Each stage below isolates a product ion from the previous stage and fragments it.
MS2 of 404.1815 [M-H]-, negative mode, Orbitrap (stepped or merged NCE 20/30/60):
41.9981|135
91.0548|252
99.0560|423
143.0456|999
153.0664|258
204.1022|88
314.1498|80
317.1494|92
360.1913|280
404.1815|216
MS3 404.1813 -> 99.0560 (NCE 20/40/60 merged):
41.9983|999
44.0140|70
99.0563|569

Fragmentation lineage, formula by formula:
C20H26N3O6- -(C16H19NO5)-> C4H7N2O-
Q: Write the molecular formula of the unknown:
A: C20H27N3O6
Q: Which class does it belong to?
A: Organic acids and derivatives > Carboxylic acids and derivatives > Amino acids, peptides, and analogues
Q: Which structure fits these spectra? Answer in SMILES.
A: CCOC(=O)C(CCc1ccccc1)NC(C)C(=O)N1C(=O)N(C)CC1C(=O)O
Q: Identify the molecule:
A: imidapril
